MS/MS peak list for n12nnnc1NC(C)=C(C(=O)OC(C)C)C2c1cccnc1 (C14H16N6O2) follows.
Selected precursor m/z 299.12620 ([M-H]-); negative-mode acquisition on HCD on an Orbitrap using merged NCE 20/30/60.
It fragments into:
weak (≤ 5 %):
211.06106 [C11H7N4O-],57.03390 [C3H5O-],117.04486,94.00383,173.07073
medium (5–30 %):
155.06027 [C10H7N2-],243.11209,201.06543,216.10137,130.06514 [C9H8N-],156.06811 [C10H8N2-],141.04473 [C9H5N2-]
strong (> 30 %):
157.07584 [C10H9N2-],299.12410 [C14H15N6O2-]
